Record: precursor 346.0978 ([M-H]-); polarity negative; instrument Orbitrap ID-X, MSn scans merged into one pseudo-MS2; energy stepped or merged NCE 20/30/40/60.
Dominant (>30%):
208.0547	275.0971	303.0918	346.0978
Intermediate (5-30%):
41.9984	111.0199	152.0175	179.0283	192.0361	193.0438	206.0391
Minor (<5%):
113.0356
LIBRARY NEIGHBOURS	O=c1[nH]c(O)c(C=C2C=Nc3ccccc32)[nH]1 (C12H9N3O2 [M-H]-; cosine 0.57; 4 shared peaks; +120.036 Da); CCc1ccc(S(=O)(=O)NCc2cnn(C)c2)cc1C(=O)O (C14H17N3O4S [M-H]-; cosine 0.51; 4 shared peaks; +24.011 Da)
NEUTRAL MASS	347.1052
FORMULA	C15H17N5O3S
SMILES	Cc1sc2nc(CN3CCN4C(=O)NC(=O)C4C3)[nH]c(=O)c2c1C
